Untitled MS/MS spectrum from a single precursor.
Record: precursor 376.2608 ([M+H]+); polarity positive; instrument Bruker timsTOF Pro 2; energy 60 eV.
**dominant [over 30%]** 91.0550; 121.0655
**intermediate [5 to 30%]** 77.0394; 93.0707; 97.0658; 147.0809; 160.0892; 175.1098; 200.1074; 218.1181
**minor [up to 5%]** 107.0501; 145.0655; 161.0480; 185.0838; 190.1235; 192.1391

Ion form [M+H]+; neutral M computed as 376.2608 - 1.0073 = 375.2535.
Entry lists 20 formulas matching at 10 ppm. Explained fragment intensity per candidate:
C21H33N3O3 +3.5 ppm, 100%
C16H31F2N7O -6.1 ppm, 91%
C26H33NO -7.2 ppm, 89%
C14H30FN9O2 +7.7 ppm, 85%
C21H33N3O3 (+3.5 ppm, RDBE 7) gives the best fit to the product ions.
Assign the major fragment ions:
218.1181 C13H16NO2+, loss of C8H18N2O
200.1074 C13H14NO+, loss of C8H20N2O2
147.0809 C10H11O+, loss of C11H23N3O2
121.0655 C8H9O+, loss of C13H25N3O2
97.0658 C6H9O+, loss of C15H25N3O2
93.0707 C7H9+, loss of C14H25N3O3
91.0550 C7H7+, loss of C14H27N3O3; benzyl/tropylium
Substructure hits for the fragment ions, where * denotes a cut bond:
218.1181 *C(=O)N1CCCC1Cc1ccccc1OC
147.0809 *CC(*)Cc1ccccc1OC
121.0655 *Cc1ccccc1OC
97.0658 *CC1(*)CCOCC1
Record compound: N-{[4-(dimethylamino)oxan-4-yl]methyl}-2-[(2-methoxyphenyl)methyl]pyrrolidine-1-carboxamide [C21H33N3O3] COc1ccccc1CC1CCCN1C(=O)NCC1(N(C)C)CCOCC1
